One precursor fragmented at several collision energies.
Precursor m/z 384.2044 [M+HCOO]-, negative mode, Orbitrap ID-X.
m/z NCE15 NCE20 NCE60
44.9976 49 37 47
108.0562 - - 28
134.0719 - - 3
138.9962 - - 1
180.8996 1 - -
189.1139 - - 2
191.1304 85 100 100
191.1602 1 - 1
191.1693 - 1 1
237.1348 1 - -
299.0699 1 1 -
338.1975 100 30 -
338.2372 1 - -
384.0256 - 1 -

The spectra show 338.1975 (C19H24N5O-) as the strongest signal at low energy, with 191.1304 (C10H15N4-) taking its place at high energy.
fragments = 338.1975 C19H24N5O-, 191.1304 C10H15N4-, 108.0562 C5H6N3-
formula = C19H25N5O
smiles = Cc1cc(NC2CCN(C(=O)Nc3ccc(C)c(C)c3)CC2)ncn1
